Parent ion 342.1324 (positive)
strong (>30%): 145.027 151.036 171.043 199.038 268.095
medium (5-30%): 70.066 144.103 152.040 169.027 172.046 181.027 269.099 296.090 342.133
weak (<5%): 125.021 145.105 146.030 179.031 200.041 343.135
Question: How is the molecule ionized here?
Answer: [M+H]+
Question: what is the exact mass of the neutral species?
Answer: 341.1239
Question: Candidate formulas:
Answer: C11H20F5NO5 (-3.0 ppm), C17H18F3NO3 (+3.7 ppm), C13H17F2N7S (+5.0 ppm), C15H23N3O2S2 (+5.7 ppm), C12H21F2N3O4S (+8.9 ppm); 57 CHNOPSFCl formulas within 10 ppm
Question: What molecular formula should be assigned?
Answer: C17H18F3NO3
Question: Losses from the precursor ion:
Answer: C2H6O (ethanol) to 296.090
Question: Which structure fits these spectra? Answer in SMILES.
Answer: CCOC(=O)C1CCCN1C(=O)C1CC1c1cc(F)c(F)c(F)c1
Question: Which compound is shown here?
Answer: ethyl (2R)-1-[2-(3,4,5-trifluorophenyl)cyclopropanecarbonyl]pyrrolidine-2-carboxylate
Question: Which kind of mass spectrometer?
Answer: Bruker timsTOF Pro 2
Question: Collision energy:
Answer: stepped 20/40/60 eV
